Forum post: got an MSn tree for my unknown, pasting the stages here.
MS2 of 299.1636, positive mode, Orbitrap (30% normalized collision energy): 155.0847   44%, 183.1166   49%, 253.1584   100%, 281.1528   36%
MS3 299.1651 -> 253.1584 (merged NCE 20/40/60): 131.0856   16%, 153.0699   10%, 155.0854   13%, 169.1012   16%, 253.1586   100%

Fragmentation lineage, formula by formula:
C19H23O3+ -(CH2O2)-> C18H21O+
Question: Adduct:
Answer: [M+H-H2O]+
Question: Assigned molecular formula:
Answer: C19H24O4
Question: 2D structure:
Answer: C=CC1(C)C=C2C(=O)OC(=O)C3=C(CCCC3(C)C)C2(O)CC1
Question: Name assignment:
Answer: 11a-Hydroxy-4,4,9-trimethyl-9-vinyl-1,2,3,4,9,10,11,11a-octahydrodibenzo[c,e]oxepine-5,7-dione
